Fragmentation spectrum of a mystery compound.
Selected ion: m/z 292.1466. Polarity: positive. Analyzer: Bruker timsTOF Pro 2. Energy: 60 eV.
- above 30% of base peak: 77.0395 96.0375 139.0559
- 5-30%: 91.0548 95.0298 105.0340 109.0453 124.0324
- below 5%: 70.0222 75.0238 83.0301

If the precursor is [M+H]+, then M = 292.1466 - 1.0073 = 291.1393 Da.
Of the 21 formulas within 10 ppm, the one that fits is C15H18FN3O2 (+3.5 ppm, RDBE 8).
Interpreting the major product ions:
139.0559 C8H8FO+, loss of C7H11N3O
109.0453 C7H6F+, loss of C8H13N3O2; fluorobenzyl
105.0340 C7H5O+, loss of C8H14FN3O
96.0375 C6H5F+, loss of C9H14N3O2
91.0548 C7H7+, loss of C8H12FN3O2; benzyl/tropylium
Record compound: 5-{1-[(3-fluoro-4-methoxyphenyl)methyl]pyrrolidin-3-yl}-3-methyl-1,2,4-oxadiazole [C15H18FN3O2] Cc1noc(C2CCN(Cc3ccc(OC)c(F)c3)C2)n1
